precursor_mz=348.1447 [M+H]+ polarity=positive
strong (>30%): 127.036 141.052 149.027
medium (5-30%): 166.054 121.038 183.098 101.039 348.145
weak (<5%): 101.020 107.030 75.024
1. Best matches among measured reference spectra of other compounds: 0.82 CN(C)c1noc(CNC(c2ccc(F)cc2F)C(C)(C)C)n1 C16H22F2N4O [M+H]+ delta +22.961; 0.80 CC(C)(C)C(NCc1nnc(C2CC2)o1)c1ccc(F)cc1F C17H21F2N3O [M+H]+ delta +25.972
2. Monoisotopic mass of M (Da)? 347.1367
3. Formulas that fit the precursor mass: C16H23F2NO3S (+2.2 ppm), C11H19ClFN9O (-3.1 ppm), C9H26N5O5PS (-5.2 ppm); 65 CHNOPSFCl formulas within 10 ppm
4. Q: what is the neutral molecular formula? C16H23F2NO3S
5. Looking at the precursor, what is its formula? C16H24F2NO3S+
6. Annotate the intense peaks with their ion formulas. 183.098 C11H13F2+; 166.054 C5H12NO3S+; 149.027 C5H9O3S+; 127.036 C7H5F2+
7. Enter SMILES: CC(C)(C)C(NC(=O)CCCS(C)(=O)=O)c1ccc(F)cc1F
8. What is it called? N-[1-(2,4-difluorophenyl)-2,2-dimethylpropyl]-4-methanesulfonylbutanamide
9. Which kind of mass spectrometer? Bruker timsTOF Pro 2
10. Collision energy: stepped 20/40/60 eV
11. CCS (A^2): 180.1
